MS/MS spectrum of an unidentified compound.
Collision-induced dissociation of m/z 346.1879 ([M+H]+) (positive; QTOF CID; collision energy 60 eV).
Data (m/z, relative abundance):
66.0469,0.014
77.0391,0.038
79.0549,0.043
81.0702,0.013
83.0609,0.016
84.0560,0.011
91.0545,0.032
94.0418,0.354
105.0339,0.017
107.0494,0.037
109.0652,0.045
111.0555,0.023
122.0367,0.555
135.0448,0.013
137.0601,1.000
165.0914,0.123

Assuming [M+H]+, subtracting the adduct gives 346.1879 - 1.0073 = 345.1806 Da for the neutral.
Taking C17H23N5O3 from the 37 candidates at 10 ppm (+1.5 ppm error, RDBE 9).
The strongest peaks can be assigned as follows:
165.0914 C10H13O2+, loss of C7H11N5O
137.0601 C8H9O2+, loss of C9H15N5O
122.0367 C5H4N3O+, loss of C12H20N2O2
109.0652 C7H9O+, loss of C10H15N5O2
94.0418 C4H4N3+, loss of C13H20N2O3
79.0549 C6H7+, loss of C11H17N5O3
77.0391 C6H5+, loss of C11H19N5O3; phenyl
Everything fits CCOc1cc(CNC(=O)N2CCn3nc(C)nc3C2)ccc1OC, a C17H23N5O3 molecule.
